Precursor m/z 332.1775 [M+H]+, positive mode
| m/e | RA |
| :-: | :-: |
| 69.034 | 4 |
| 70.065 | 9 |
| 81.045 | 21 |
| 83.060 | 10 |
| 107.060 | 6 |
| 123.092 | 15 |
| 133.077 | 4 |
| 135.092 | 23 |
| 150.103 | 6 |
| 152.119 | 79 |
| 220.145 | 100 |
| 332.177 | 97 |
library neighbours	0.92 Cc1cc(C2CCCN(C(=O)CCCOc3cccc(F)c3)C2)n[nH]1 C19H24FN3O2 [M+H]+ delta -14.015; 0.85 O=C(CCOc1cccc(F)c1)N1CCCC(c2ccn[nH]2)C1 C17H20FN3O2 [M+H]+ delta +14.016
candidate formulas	C13H25F4N3S (-0.9 ppm), C18H22FN3O2 (+1.9 ppm), C9H26ClN7O4 (-9.8 ppm), C8H26ClN9OS (+9.9 ppm); 37 CHNOPSFCl formulas within 10 ppm
formula	C18H22FN3O2
precursor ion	C18H23FN3O2+
smiles	O=C(CCCOc1cccc(F)c1)N1CCCC(c2ccn[nH]2)C1
instrument	Bruker timsTOF Pro 2
collision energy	20/40/60 eV combined
ccs	167.9
